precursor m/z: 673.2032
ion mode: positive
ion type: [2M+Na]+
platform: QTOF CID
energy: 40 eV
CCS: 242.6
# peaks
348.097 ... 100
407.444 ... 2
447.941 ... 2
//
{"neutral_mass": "325.1060", "formula": "C15H17F2N3OS", "precursor_ion": "C30H34F4N6NaO2S2+"}
